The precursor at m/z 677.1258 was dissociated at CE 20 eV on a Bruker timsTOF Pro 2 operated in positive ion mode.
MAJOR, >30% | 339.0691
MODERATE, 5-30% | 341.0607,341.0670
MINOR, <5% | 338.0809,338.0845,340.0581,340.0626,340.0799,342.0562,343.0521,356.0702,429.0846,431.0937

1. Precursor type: [2M+H]+
2. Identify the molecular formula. C14H15ClN4O2S
3. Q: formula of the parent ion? C28H31Cl2N8O4S2+
